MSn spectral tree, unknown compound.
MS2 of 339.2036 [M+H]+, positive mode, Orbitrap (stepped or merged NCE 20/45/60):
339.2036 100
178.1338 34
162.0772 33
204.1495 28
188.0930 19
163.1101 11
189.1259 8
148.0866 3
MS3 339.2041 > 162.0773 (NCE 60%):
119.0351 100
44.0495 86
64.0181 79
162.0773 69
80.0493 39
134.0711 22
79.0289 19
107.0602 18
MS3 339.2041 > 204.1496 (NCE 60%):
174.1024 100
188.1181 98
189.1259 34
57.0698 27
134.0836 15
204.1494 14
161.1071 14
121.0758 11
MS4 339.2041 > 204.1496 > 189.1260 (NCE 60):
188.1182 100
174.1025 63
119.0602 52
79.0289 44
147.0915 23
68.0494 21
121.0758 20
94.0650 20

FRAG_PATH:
C17H23N8+ -(C10H15N3)-> C7H8N5+
C17H23N8+ -(C5H5N5)-> C12H18N3+ -(CH3)-> C11H15N3+
Formula: C17H22N8
Smiles: CC(C)(C)c1ccc(N2CCN(c3ncnc4[nH]ncc34)CC2)nn1
